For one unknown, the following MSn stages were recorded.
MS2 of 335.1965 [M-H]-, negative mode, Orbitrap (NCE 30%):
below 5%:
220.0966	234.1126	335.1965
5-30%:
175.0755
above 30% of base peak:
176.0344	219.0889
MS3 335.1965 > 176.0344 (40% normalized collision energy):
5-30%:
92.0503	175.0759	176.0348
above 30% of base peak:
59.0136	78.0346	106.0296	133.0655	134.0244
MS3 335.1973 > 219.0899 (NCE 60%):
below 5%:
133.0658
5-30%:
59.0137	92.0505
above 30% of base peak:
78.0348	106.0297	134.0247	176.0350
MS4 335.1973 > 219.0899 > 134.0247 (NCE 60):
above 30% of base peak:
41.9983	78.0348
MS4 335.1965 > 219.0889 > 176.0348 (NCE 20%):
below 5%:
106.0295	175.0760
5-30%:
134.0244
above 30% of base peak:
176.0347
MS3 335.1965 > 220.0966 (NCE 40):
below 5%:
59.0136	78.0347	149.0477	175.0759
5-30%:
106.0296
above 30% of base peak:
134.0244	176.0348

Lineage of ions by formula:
C18H27N2O4- -(C9H21NO)-> C9H6NO3-
C18H27N2O4- -(C6H14NO)-> C12H13NO3- -(C3H7)-> C9H6NO3-
C18H27N2O4- -(C6H13NO)-> C12H14NO3-
formula	C18H28N2O4
class	Organooxygen compounds / Carbonyl compounds
smiles	c1cc(OCC(O)CNC(C)C)c(C(C)=O)cc1NC(=O)CCC
name	acebutolol
